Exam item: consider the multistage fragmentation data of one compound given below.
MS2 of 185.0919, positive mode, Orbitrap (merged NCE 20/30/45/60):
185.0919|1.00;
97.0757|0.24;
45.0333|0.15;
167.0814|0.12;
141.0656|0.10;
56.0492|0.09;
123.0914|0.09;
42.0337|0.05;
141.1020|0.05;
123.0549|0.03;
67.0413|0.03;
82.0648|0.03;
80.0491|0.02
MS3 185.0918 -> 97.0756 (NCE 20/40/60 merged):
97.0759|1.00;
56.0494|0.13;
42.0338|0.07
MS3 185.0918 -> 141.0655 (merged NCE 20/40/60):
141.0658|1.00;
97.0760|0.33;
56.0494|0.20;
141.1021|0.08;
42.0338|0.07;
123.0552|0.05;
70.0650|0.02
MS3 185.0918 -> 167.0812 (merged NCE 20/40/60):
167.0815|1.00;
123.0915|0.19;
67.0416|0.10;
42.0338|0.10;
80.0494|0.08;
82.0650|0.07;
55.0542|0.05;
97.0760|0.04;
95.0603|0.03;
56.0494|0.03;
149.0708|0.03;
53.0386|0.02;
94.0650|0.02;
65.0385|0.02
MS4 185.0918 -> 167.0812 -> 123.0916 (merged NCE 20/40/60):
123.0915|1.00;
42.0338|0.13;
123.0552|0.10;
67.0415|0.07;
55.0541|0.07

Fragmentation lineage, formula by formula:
C8H13N2O3+ -(C3H4O3)-> C5H9N2+
C8H13N2O3+ -(C2H4O)-> C6H9N2O2+
C8H13N2O3+ -(H2O)-> C8H11N2O2+ -(CO2)-> C7H11N2+
ADDUCT: [M+H]+
FORMULA: C8H12N2O3
SMILES: Cc1nn(CCO)c(C)c1C(=O)O
